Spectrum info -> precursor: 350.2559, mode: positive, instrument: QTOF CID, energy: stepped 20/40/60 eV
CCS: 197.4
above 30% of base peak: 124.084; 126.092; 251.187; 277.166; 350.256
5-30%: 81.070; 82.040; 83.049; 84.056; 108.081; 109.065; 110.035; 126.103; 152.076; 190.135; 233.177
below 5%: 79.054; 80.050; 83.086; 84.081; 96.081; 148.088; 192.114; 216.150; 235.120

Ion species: [M+H]+
Neutral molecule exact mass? 349.2478
Annotate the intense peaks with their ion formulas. 277.166 C14H21N4O2+, 251.187 C13H23N4O+, 233.177 C13H21N4+, 126.103 C6H12N3+, 126.092 C7H12NO+, 108.081 C7H10N+, 84.056 C3H6N3+, 82.040 C3H4N3+
Identify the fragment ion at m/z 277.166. C14H21N4O2+
Loss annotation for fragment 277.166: C4H11N
Molecular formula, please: C18H31N5O2
rdbe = 6
Putative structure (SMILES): CC(C)CNC(=O)N1CCCC(CC(=O)Nc2cnn(C(C)C)c2)C1
